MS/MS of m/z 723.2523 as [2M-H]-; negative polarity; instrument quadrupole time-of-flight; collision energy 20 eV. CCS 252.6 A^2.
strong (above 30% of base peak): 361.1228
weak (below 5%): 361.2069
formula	C18H22N2O4S
fragments	361.1228 C18H21N2O4S-
